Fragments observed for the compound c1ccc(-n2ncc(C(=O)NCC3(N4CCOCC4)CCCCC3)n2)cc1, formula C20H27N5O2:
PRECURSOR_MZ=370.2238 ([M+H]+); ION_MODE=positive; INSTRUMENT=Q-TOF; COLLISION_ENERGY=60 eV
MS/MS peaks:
(67.0546 6) [C5H7+];
(70.0654 3) [C4H8N+];
(77.0390 3) [C6H5+];
(88.0759 17) [C4H10NO+];
(89.0388 5);
(93.0700 3) [C7H9+];
(95.0858 20) [C7H11+];
(116.0498 8);
(117.0450 12);
(172.0510 100) [C9H6N3O+]
CCS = 193.6
